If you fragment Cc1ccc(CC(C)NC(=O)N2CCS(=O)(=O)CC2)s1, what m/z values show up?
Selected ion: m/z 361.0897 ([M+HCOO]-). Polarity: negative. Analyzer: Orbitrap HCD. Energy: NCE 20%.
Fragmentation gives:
m/z,int,assignment
44.9977,463,
63.9621,34,O2S-
134.0275,999,C4H8NO2S-
223.0908,29,C11H15N2OS-
315.0843,403,C13H19N2O3S2-
